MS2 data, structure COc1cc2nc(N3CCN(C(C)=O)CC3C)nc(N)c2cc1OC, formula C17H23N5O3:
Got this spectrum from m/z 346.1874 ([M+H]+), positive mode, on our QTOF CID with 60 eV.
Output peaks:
84.0814   7
126.0924   12
174.0908   8
177.0706   9
202.0855   7
203.0930   21
204.0798   13
205.0739   18
221.1041   5
229.0731   7
231.0886   100
245.1045   23
247.1197   10
312.1465   15
Collision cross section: 187.8
